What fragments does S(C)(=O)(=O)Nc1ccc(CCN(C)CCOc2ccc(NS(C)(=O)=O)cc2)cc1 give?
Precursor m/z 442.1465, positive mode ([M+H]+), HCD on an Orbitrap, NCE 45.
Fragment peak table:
255.117  2 (C12H19N2O2S+)
198.058  100 (C9H12NO2S+)
179.118  3 (C10H15N2O+)
176.131  3 (C11H16N2+)
121.065  2 (C8H9O+)
120.081  30 (C8H10N+)
119.073  42 (C8H9N+)
118.065  21 (C8H8N+)
107.073  5 (C7H9N+)
58.065  3 (C3H8N+)
44.049  4 (C2H6N+)
